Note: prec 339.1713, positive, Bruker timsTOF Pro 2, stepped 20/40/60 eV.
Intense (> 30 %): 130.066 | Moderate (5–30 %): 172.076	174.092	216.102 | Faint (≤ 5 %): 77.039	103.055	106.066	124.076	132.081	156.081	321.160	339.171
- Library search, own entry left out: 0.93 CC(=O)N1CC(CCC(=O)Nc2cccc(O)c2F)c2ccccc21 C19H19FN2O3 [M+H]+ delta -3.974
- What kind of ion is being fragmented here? [M+H]+
- Candidate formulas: C15H25F3N2OS (+0.2 ppm), C20H22N2O3 (+2.9 ppm), C15H28FO5P (-5.4 ppm), C17H23F5O (-8.5 ppm), C25H22O (-9.0 ppm); 45 CHNOPSFCl formulas within 10 ppm
- What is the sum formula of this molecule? C20H22N2O3
- State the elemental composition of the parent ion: C20H23N2O3+
- Canonical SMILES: CC(=O)N1CC(CCC(=O)Nc2cc(C)ccc2O)c2ccccc21
- Which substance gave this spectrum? 3-(1-acetyl-2,3-dihydro-1H-indol-3-yl)-N-(2-hydroxy-5-methylphenyl)propanamide
